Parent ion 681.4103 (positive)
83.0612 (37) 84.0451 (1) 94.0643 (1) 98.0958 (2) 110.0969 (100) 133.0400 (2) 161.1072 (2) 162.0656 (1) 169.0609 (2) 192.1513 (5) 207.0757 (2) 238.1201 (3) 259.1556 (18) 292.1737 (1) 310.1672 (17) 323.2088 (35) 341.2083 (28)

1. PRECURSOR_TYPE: [2M+H]+
2. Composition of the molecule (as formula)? C18H24N6O
3. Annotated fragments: 341.2083 C18H25N6O+; 110.0969 C7H12N+; 83.0612 C4H7N2+
4. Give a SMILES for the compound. CN1CCCC(CNC(=O)c2cc(C#N)cn2C)C1c1cncn1C
5. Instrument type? Bruker timsTOF Pro 2
6. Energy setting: 60 eV
7. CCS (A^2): 257.6
